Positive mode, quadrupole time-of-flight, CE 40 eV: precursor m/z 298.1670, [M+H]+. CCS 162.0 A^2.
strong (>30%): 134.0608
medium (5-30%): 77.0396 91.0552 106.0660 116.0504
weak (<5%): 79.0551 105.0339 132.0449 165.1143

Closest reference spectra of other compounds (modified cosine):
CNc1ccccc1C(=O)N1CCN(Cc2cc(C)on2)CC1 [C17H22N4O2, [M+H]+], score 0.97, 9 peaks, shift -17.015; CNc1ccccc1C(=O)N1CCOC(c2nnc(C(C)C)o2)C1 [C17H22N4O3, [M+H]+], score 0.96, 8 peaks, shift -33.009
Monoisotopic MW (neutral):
297.1590
Neutral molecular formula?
C16H19N5O
Main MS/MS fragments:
134.0608 C8H8NO+; 116.0504 C8H6N+; 106.0660 C7H8N+; 91.0552 C7H7+; 79.0551 C6H7+; 77.0396 C6H5+
Elucidated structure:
C1CN(c2cnccn2)CCN1C(=O)c1ccccc1NC
